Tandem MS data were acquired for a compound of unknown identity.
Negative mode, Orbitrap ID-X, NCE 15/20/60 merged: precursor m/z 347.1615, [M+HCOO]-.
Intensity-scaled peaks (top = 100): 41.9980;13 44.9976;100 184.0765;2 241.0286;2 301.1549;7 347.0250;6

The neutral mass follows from [M+HCOO]- as 347.1615 - 44.9982 = 302.1633 Da.
Mass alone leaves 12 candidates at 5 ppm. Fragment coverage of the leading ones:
C8H24FN6O3P +0.5 ppm, 99%
C17H22N2O3 +0.8 ppm, 99%
C15H24F2N2S +1.6 ppm, 97%
C12H23ClN6O +3.7 ppm, 97%
Result: C17H22N2O3 (+0.8 ppm, RDBE 8). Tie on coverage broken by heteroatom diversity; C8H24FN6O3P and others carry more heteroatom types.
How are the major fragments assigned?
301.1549 C17H21N2O3-, loss of formic acid from the adduct (CH2O2)
44.9976 CHO2-, loss of C17H22N2O3
41.9980 CNO-, loss of C17H23NO4; cyanate
Final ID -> CC1(O)CC(NC(=O)OC(C)(C)C)(c2ccc(C#N)cc2)C1 | C17H22N2O3
